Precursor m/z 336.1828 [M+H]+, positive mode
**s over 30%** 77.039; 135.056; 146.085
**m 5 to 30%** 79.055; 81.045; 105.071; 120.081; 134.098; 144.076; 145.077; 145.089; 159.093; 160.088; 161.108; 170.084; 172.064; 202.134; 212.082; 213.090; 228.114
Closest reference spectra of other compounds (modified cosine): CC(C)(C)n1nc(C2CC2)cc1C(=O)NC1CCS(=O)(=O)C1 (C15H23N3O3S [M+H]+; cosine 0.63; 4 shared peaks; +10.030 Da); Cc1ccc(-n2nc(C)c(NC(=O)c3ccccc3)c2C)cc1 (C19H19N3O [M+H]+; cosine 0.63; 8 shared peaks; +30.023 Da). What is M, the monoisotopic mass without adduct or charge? 335.1746. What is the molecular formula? C19H21N5O. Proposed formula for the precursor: C19H22N5O+. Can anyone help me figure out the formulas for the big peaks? 228.114 C13H14N3O+; 213.090 C12H11N3O+; 202.134 C12H16N3+; 172.064 C8H6N5+; 170.084 C11H10N2+; 135.056 C7H7N2O+; 105.071 C8H9+; 77.039 C6H5+. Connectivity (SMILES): c1(C(=O)Nc2cc(C)nn2-c2cc(C)cc(C)c2)cc(C2CC2)[nH]n1. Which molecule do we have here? 5-cyclopropyl-N-[1-(3,5-dimethylphenyl)-3-methyl-1H-pyrazol-5-yl]-1H-pyrazole-3-carboxamide. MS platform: Bruker timsTOF Pro 2. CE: 60 eV. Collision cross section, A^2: 189.8.
